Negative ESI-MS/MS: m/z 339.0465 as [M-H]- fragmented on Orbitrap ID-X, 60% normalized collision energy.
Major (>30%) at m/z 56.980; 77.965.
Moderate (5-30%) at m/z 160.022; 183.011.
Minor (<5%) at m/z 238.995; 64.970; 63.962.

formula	C14H16N2O4S2
fragments	160.022 C9H6NS-; 77.965 NO2S-
smiles	CC(C)C(NS(=O)(=O)c1cnc(-c2ccccc2)s1)C(=O)O
